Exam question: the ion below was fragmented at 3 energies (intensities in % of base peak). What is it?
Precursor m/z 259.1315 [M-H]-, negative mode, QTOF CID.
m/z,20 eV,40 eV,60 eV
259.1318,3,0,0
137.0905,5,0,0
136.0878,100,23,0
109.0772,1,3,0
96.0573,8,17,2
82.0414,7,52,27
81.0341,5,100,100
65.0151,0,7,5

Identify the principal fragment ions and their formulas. 136.0878 C7H10N3-; 96.0573 C4H6N3-; 82.0414 C3H4N3-. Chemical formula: C12H16N6O. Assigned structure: Cn1ccc(NC(=O)Nc2ccnn2CC2CC2)n1. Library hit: 1-[1-(cyclopropylmethyl)-1H-pyrazol-5-yl]-3-(1-methyl-1H-pyrazol-3-yl)urea.
